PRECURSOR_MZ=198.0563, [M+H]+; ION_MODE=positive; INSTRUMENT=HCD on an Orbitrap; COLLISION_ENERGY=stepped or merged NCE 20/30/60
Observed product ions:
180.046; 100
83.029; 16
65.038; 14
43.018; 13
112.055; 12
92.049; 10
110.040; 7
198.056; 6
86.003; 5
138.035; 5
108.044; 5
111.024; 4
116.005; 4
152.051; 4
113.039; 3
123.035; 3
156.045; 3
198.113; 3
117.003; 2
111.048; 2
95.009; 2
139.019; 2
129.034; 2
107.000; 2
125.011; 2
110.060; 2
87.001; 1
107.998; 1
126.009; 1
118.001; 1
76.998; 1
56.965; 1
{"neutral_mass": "197.0488", "precursor_ion": "C9H9FNO3+", "neutral_losses": "H2O (water) to 180.046", "formula": "C9H8FNO3", "rdbe": "6", "groups": "carboxylic acid; amide; benzene ring; aryl fluoride", "smiles": "CC(=O)Nc1ccc(F)c(C(=O)O)c1", "name": "5-acetamido-2-fluorobenzoic acid"}
